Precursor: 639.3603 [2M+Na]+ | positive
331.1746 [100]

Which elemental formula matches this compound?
C15H24N4O3
Precursor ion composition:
C30H48N8NaO6+
For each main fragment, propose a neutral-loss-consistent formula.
331.1746 C15H24N4NaO3+
MS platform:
Bruker timsTOF Pro 2
Energy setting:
40 eV
Collision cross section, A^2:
257.2
